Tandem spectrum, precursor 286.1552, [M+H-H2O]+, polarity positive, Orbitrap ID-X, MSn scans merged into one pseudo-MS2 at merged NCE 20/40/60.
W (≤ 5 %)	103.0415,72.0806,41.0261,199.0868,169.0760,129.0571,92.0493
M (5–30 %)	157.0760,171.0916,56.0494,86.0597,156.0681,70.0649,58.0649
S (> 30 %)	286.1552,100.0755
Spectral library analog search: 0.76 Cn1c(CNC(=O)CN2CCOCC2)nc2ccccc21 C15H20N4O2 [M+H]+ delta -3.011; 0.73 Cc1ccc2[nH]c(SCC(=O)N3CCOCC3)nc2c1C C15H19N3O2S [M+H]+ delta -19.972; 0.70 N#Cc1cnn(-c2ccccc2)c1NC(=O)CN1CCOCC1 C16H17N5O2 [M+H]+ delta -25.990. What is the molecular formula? C16H21N3O3. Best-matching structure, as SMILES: CCC(O)c1nc2ccccc2n1CC(=O)N1CCOCC1.
